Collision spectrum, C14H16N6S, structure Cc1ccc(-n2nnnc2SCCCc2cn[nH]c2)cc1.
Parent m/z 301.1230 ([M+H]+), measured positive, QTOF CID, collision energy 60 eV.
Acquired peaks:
mz rel_int Ion
80.050 28 C5H6N+
81.045 93 C4H5N2+
81.057 20
86.006 36
95.061 100 C5H7N2+
113.017 91
131.061 37
132.068 21
Collision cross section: 175.3
